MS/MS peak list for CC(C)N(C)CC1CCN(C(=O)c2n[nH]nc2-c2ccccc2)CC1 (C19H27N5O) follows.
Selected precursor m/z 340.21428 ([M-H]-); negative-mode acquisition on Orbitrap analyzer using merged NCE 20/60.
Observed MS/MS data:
340.21398 [100] "C19H26N5O-" | 213.07741 [2] "C11H9N4O-" |
117.04529 [11] | 115.04221 [3] |
89.03911 [8]
